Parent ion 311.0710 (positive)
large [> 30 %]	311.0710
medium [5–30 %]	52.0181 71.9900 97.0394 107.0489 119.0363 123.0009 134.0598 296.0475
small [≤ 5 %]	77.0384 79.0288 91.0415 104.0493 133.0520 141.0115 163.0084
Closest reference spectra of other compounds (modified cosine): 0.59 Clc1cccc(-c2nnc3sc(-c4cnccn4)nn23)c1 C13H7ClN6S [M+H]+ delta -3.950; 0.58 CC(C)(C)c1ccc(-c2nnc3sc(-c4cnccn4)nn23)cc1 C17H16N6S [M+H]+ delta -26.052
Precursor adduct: [M+H]+
Which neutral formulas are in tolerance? C14H10N6OS (+0.1 ppm), C9H17ClF2O7 (+2.1 ppm), C13H20ClFOS2 (+2.9 ppm), C11H11FN6O2S (-3.5 ppm); 36 CHNOPSFCl formulas within 5 ppm
Formula: C14H10N6OS
Major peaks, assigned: 296.0475 C13H8N6OS+; 107.0489 C7H7O+; 79.0288 C4H3N2+
Which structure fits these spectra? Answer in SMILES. n1nc2sc(-c3cnccn3)nn2c1-c1ccccc1OC
Instrument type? Orbitrap ID-X, MSn scans merged into one pseudo-MS2
CE: stepped or merged NCE 20/40/45/60
